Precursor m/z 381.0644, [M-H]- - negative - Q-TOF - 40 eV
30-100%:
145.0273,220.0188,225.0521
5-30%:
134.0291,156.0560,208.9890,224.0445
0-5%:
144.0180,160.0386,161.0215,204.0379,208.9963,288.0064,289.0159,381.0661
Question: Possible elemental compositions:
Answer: C10H12F6N4O5 (+1.3 ppm), C16H13F3N4O2S (+1.4 ppm), C18H20ClFN2S2 (-6.2 ppm), C9H14F4N4O8 (-8.1 ppm), C15H21Cl2FN2O2S (+8.4 ppm); 192 CHNOPSFCl formulas within 10 ppm
Question: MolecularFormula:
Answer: C16H13F3N4O2S
Question: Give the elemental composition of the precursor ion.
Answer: C16H12F3N4O2S-
Question: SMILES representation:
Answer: O=S(=O)(Nc1ccn(Cc2ccccn2)n1)c1ccccc1C(F)(F)F
